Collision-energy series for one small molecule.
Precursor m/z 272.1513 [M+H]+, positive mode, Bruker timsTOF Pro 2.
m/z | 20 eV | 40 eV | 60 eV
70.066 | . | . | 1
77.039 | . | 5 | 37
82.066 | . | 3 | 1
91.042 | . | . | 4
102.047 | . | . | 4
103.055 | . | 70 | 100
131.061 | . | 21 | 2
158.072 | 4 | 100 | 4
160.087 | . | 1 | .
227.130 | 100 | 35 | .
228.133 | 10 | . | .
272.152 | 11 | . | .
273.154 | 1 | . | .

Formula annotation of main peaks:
227.130 C13H15N4+, 158.072 C9H8N3+, 77.039 C6H5+
Molecular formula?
C14H17N5O
What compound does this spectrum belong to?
1-[(1-phenyl-1H-1,2,4-triazol-3-yl)methyl]pyrrolidine-2-carboxamide
Identify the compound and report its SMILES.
NC(=O)C1CCCN1Cc1ncn(-c2ccccc2)n1
